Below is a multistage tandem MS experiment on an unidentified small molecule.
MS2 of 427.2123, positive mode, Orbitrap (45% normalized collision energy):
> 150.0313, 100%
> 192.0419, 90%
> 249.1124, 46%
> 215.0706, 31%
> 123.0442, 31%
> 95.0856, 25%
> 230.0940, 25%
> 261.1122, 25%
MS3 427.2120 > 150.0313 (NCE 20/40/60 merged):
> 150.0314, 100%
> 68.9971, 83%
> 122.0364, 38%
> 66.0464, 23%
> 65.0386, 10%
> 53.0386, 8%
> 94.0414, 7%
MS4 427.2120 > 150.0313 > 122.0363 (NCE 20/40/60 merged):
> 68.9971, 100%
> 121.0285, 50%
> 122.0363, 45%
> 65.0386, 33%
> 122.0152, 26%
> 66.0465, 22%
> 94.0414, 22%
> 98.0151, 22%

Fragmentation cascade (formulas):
C25H31O6+ -(C17H25O3)-> C8H6O3+ -(CO)-> C7H6O2+
{"adduct": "[M+H]+", "formula": "C25H30O6", "smiles": "CCCCCc1cc2cc(O)cc(Oc3c(O)cc(O)cc3CCCCC)c2c(=O)o1"}
